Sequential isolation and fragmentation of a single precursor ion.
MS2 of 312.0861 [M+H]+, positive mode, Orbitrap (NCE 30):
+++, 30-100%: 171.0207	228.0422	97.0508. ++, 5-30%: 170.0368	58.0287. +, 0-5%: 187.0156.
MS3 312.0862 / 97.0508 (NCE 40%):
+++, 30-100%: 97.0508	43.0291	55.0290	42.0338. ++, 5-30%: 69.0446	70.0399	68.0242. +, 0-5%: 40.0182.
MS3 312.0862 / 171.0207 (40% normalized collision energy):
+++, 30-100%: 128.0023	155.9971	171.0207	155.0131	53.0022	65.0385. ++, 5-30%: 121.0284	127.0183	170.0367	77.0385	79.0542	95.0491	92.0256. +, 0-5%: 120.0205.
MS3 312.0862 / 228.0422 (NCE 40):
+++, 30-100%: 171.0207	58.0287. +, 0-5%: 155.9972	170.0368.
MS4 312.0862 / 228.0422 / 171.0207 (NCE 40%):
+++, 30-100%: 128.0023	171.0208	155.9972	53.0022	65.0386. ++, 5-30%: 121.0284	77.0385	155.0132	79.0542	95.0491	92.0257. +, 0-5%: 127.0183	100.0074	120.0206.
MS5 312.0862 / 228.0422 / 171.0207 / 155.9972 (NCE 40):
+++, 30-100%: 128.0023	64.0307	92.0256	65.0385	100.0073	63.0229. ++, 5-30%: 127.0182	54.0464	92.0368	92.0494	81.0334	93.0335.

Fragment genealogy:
C12H15ClN5O3+, minus C9H10ClNO3 gives C3H5N4+
C12H15ClN5O3+, minus C4H7N5O gives C8H8ClO2+
C12H15ClN5O3+, minus C2H4N4 gives C10H11ClNO3+, minus C2H3NO gives C8H8ClO2+, minus CH3 gives C7H5ClO2+
Formula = C12H14ClN5O3
Smiles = COc1cc(CNc2ncn[nH]2)cc(Cl)c1OCC(N)=O
